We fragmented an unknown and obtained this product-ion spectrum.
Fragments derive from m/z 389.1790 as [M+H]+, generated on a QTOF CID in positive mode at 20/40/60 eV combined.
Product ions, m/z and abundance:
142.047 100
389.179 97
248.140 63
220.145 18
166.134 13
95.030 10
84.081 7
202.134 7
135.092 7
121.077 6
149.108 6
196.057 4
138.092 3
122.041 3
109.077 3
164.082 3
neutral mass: 388.1711
precursor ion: C20H23F2N4O2+
diagnostic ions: 84.081 = tetrahydropyridinium (piperidine type)
formula: C20H22F2N4O2
rdbe: 11
smiles: Cc1n[nH]cc1C1CCN(C(=O)C2CC(=O)N(c3ccc(F)cc3F)C2)CC1
